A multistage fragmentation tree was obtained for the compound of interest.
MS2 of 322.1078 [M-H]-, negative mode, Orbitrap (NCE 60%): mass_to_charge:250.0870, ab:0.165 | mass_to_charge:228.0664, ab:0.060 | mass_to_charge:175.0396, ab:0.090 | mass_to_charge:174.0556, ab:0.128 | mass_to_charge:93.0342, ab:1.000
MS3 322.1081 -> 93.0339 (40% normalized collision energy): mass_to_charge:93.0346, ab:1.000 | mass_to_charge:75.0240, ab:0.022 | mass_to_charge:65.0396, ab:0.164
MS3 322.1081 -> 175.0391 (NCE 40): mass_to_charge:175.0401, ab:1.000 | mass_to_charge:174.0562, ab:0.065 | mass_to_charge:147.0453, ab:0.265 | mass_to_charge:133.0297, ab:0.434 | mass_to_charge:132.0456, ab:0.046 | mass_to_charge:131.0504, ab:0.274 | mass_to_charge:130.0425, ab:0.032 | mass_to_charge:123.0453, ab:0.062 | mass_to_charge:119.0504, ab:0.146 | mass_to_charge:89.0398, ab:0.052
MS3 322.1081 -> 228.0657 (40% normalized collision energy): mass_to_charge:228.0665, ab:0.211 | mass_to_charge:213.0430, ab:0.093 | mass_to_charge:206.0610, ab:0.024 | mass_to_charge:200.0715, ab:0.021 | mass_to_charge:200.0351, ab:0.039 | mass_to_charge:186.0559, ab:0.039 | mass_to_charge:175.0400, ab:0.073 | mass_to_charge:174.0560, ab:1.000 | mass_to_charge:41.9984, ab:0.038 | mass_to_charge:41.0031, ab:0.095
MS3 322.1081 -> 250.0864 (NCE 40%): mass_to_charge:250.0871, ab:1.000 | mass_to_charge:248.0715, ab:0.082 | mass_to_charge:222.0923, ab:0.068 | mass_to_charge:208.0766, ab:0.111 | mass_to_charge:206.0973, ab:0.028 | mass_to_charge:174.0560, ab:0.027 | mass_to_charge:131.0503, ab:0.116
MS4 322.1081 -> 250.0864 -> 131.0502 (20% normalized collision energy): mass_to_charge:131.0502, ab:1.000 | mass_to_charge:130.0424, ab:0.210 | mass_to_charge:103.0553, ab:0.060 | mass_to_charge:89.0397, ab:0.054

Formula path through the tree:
C19H16NO4- -(C13H11NO3)-> C6H5O-
C19H16NO4- -(C6H6O)-> C13H10NO3-
C19H16NO4- -(C3H4O2)-> C16H12NO2- -(C7H5NO)-> C9H7O-
FORMULA	C19H17NO4
SMILES	Cc1cc(=O)oc2cc(NC(=O)C(C)Oc3ccccc3)ccc12
